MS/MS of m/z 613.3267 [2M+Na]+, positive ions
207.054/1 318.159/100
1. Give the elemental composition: C18H21N3O
2. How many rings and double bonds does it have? 10
3. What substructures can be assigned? urea, benzene ring, pyridine, piperidine
4. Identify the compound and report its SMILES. C=CC1CCN(C(=O)NCc2cccc3cccnc23)CC1
5. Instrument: Bruker timsTOF Pro 2
6. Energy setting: 20/40/60 eV combined
7. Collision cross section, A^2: 248.2
